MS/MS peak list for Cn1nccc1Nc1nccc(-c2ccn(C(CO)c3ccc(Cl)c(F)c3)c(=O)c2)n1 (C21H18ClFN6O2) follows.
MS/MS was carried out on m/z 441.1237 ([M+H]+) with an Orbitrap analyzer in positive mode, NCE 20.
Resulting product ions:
**abundant [30-100%]** 269.1148 [C13H13N6O+]
**less abundant [5-30%]** 173.0166 [C8H7ClFO+]
**low abundance [0-5%]** 441.1237 [C21H19ClFN6O2+]
